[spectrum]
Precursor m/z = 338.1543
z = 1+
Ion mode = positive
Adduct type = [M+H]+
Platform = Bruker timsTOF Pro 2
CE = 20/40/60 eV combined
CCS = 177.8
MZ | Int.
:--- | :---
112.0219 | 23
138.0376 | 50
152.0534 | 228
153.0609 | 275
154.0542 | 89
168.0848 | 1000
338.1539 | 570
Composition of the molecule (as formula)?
C16H23N3O3S
Best-matching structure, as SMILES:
CC(NC(=O)CCN1C(=O)CCC1=O)c1nc(C(C)(C)C)cs1
